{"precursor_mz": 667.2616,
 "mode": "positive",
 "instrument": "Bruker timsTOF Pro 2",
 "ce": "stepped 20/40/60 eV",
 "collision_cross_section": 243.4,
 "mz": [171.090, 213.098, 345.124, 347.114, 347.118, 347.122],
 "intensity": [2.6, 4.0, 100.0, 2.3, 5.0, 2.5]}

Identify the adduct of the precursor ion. [2M+Na]+
What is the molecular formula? C16H22N2O3S
Functional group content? amide, sulfone, pyridine, pyrrolidine
Canonical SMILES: O=C(CS(=O)(=O)C1CCCC1)N1CCCC1c1ccncc1
